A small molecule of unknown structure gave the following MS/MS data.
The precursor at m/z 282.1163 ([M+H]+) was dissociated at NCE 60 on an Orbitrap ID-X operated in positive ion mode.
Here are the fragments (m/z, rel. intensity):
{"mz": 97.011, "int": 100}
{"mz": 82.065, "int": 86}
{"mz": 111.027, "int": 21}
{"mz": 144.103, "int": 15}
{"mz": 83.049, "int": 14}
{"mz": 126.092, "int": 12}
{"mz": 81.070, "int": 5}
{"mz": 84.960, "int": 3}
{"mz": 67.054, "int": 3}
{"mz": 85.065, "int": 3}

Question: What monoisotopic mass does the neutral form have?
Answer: 281.1086
Question: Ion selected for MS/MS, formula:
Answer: C14H20NO3S+
Question: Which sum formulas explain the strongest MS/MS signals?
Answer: 144.103 C7H14NO2+, 111.027 C6H7S+, 97.011 C5H5S+, 83.049 C5H7O+, 82.065 C5H8N+
Question: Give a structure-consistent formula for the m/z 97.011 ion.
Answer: C5H5S+
Question: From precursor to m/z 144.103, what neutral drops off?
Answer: C7H6OS
Question: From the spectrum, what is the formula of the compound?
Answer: C14H19NO3S
Question: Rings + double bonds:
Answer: 6
Question: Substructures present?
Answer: carboxylic acid, amide, piperidine, thiophene
Question: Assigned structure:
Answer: O=C(O)CC1CCN(C(=O)CCc2ccsc2)CC1
